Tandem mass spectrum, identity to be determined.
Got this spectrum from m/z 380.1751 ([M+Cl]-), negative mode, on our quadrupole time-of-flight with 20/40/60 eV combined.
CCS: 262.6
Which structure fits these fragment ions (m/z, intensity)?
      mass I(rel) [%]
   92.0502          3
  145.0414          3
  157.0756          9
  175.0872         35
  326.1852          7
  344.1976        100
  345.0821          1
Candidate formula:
C19H27N3O3
Detected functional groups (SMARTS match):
amide, alcohol, tertiary amine, benzene ring, piperidine
SMILES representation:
O=C(CN1CCCC(CCO)C1)Nc1ccccc1C(=O)NC1CC1
